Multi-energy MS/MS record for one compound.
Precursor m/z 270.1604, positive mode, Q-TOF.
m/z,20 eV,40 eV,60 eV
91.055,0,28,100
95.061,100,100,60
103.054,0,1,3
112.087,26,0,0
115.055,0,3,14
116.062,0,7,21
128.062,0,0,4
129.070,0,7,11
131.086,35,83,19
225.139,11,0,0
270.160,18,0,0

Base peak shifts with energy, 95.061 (C5H7N2+) first, then 91.055 (C7H7+) at the top of the ramp.
adduct	[M+H]+
fragments	131.086 C10H11+; 129.070 C10H9+; 116.062 C9H8+; 115.055 C9H7+; 112.087 C5H10N3+; 95.061 C5H7N2+; 91.055 C7H7+
formula	C16H19N3O
smiles	Cn1ccc(CNC(=O)C2CCc3ccccc3C2)n1
name	N-[(1-methyl-1H-pyrazol-3-yl)methyl]-1,2,3,4-tetrahydronaphthalene-2-carboxamide
